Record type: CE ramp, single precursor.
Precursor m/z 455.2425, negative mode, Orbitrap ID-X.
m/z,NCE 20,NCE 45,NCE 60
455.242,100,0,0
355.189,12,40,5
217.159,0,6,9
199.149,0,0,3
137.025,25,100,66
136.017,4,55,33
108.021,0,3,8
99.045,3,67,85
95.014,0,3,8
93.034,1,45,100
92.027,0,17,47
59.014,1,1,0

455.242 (C27H35O6-) rules the low-energy spectrum, and 93.034 (C6H5O-) rules the high-energy one.
1. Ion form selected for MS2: [M-H]-
2. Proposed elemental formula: C27H36O6
3. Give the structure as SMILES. CC=C(C)C(=O)OC1C=C(C)CC(OC(=O)c2ccc(O)cc2)C2C1(C)CCC2(O)C(C)C
